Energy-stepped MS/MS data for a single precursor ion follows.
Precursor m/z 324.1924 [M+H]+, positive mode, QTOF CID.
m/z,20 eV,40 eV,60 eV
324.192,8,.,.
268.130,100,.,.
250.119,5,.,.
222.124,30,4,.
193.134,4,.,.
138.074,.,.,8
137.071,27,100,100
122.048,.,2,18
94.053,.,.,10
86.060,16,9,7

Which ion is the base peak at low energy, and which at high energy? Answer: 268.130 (C12H18N3O4+) and 137.071 (C7H9N2O+), respectively.
fragments	268.130 C12H18N3O4+; 222.124 C11H16N3O2+; 137.071 C7H9N2O+; 86.060 C4H8NO+
formula	C16H25N3O4
smiles	CC(C)c1cc(C(=O)N2CCOCC2C(=O)O)nn1C(C)(C)C
name	4-[1-tert-butyl-5-(propan-2-yl)-1H-pyrazole-3-carbonyl]morpholine-3-carboxylic acid
